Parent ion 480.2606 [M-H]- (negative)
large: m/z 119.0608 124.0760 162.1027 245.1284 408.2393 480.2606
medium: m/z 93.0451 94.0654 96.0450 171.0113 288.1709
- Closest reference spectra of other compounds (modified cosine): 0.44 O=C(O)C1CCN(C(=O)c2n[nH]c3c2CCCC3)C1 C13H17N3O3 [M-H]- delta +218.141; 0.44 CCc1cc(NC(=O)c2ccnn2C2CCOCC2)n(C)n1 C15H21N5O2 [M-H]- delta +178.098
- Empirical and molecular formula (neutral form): C26H35N5O4
- Calc. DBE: 12
- Connectivity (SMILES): CCOC(=O)c1[nH]c(C)c(C(=O)N2CCC(CC(=O)N3CCN(c4ccccn4)CC3)CC2)c1C
- Which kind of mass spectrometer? Orbitrap ID-X
- CE: merged NCE 20/60
